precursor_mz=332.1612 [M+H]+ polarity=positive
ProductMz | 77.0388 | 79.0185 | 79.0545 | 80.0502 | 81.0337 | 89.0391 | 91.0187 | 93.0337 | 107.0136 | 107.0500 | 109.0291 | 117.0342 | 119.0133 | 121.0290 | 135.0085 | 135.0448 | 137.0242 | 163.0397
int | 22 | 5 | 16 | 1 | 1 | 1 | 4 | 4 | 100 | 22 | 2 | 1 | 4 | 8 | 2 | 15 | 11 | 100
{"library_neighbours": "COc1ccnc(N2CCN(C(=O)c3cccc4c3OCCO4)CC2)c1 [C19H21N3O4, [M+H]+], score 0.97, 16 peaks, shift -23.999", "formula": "C17H21N3O4", "fragments": "163.0397 C9H7O3+; 107.0500 C7H7O+; 107.0136 C6H3O2+", "smiles": "O=C(c1cccc2c1OCCO2)N1CCCC(N2CCNC2=O)C1", "instrument": "Bruker timsTOF Pro 2", "collision_energy": "60 eV", "ccs": "173.2"}
